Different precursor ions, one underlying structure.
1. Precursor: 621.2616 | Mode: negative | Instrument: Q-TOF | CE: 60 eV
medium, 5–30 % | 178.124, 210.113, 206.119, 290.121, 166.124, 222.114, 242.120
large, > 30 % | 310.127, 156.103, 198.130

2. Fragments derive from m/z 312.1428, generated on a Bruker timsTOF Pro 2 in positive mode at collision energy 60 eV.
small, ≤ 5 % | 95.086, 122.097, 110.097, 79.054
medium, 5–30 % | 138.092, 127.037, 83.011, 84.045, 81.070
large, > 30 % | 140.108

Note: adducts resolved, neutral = 311.1344 from 621.2616 as [2M-H]-, 311.1355 from 312.1428 as [M+H]+.
{"formula": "C13H20F3NO4", "fragments": "from the [M+H]+ precursor, 140.108 C8H14NO+; 138.092 C8H12NO+; 127.037 C4H6F3O+; 84.045 C4H6NO+; 83.011 C2H2F3+", "smiles": "CC(OCC(F)(F)F)C(=O)N1CCCCC1CCC(=O)O", "name": "3-{1-[2-(2,2,2-trifluoroethoxy)propanoyl]piperidin-2-yl}propanoic acid"}
